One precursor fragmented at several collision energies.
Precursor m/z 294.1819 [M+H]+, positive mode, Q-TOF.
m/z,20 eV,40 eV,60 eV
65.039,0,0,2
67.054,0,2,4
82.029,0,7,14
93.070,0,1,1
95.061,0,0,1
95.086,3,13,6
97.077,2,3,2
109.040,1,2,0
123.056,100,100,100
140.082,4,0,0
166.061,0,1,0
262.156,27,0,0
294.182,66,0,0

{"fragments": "262.156 C14H20N3O2+; 123.056 C6H7N2O+; 95.086 C7H11+; 82.029 C4H4NO+", "formula": "C15H23N3O3", "smiles": "COC(=O)C1CCCCCC1NC(=O)c1cn(C)nc1C"}
